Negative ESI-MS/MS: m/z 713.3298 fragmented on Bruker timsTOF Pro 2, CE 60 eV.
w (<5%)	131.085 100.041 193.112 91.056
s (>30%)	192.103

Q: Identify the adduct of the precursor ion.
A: [2M-H]-
Q: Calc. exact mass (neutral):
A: 357.1689
Q: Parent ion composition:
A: C38H45N6O8-
Q: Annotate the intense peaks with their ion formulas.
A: 192.103 C11H14NO2-, 131.085 C10H11-
Q: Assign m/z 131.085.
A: C10H11-
Q: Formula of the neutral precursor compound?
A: C19H23N3O4
Q: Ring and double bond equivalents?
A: 10
Q: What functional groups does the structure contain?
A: carboxylic acid, urea, benzene ring, pyridine
Q: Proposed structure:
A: Cc1cc(=O)n(C)cc1NC(=O)NC(CCC(=O)O)Cc1ccccc1
